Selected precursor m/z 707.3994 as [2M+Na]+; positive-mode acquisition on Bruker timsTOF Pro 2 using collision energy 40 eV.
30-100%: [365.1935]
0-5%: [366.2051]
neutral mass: 342.2056
formula: C19H26N4O2
rdbe: 9
